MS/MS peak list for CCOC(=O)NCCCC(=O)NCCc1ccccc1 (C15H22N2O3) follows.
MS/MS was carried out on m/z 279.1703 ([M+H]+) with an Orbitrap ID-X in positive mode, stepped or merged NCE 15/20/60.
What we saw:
major (over 30%):
105.070 [C8H9+],233.129 [C13H17N2O2+],86.060 [C4H8NO+],190.123 [C12H16NO+]
moderate (5 to 30%):
122.096 [C8H12N+],279.171 [C15H23N2O3+],69.033 [C4H5O+],158.081 [C7H12NO3+]
